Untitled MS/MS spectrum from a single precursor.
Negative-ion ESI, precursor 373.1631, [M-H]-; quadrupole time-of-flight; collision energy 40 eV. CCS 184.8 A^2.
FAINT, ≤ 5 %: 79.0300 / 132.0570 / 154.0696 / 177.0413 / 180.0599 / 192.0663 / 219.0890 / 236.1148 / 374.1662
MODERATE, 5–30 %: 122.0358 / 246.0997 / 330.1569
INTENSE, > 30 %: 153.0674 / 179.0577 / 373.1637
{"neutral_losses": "CHNO (isocyanic acid) to 330.1569", "formula": "C17H22N6O4", "smiles": "Cn1c(NCCCN2C(=O)NC3(CCCC3)C2=O)c(C#N)c(=O)n(C)c1=O"}
